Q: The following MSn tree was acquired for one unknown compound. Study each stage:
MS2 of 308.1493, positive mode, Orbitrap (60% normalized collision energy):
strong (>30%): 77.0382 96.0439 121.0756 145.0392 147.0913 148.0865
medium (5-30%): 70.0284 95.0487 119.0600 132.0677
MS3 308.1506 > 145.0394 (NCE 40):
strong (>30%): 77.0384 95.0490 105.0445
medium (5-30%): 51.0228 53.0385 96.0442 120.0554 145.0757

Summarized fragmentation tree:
C17H18N5O+ -(C9H13N3)-> C8H5N2O+
{"adduct": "[M+H]+", "formula": "C17H17N5O", "name": "1-(3-PHENYL-1,2,4-OXADIAZOL-5-YL)-4-(PYRIDIN-2-YL)PIPERAZINE", "smiles": "c1ccc(-c2noc(N3CCN(c4ccccn4)CC3)n2)cc1"}
